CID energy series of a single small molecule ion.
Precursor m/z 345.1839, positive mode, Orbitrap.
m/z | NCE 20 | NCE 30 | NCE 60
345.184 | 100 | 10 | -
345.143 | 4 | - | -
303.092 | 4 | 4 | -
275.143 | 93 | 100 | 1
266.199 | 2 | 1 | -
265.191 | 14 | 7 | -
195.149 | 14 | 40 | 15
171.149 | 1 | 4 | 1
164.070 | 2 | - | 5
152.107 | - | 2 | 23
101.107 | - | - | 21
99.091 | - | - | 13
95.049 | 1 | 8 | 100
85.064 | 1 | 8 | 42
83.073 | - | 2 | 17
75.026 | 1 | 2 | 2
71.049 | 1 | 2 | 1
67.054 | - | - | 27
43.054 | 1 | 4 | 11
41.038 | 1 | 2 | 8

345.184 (C16H29N2O4S+) rules the low-energy spectrum, and 95.049 (C6H7O+) rules the high-energy one.
What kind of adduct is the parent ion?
[M+H]+
What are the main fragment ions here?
275.143 C12H23N2O3S+; 265.191 C15H25N2O2+; 195.149 C11H19N2O+; 152.107 C9H14NO+; 101.107 C5H13N2+; 99.091 C5H11N2+; 95.049 C6H7O+; 85.064 C5H9O+
Neutral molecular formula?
C16H28N2O4S
Write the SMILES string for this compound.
CC(C)C(=O)N1CCCN(C(=O)C2(S(C)(=O)=O)CCCC2)CC1
